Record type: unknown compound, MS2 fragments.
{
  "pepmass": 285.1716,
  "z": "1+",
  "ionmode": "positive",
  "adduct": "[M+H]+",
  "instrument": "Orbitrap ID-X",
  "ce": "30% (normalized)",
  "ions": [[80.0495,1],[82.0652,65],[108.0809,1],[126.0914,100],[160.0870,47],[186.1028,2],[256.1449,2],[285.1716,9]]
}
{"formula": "C16H20N4O", "smiles": "O=C(CCC1CCNC1)Nc1ccc(-n2cccn2)cc1"}
